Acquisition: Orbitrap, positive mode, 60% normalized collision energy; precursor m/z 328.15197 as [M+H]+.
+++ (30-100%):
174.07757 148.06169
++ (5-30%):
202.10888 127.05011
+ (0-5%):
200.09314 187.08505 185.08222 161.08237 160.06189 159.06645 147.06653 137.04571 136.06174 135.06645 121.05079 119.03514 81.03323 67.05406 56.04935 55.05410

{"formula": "C15H17N7O2", "smiles": "COc1cnc(OC2CCN(c3ncnc4nc[nH]c34)CC2)nc1"}
